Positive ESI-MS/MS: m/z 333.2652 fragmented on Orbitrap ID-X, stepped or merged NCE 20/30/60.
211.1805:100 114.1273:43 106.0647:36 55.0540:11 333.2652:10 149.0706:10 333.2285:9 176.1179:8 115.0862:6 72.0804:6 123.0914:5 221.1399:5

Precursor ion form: [M+H]+. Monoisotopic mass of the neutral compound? 332.2576. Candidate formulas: C19H32N4O (+0.9 ppm), C19H40S2 (+2.3 ppm), C18H37ClN2O (-4.6 ppm), C18H36O5 (+5.0 ppm); 6 CHNOPSFCl formulas within 5 ppm. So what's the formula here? C19H32N4O. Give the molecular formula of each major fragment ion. 211.1805 C12H23N2O+, 176.1179 C10H14N3+, 149.0706 C8H9N2O+, 115.0862 C5H11N2O+, 114.1273 C7H16N+, 106.0647 C7H8N+, 72.0804 C4H10N+, 55.0540 C4H7+. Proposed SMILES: N(CCc1ccccn1)C(=O)NCC(C)(C)N1CC(C)CC(C)C1.
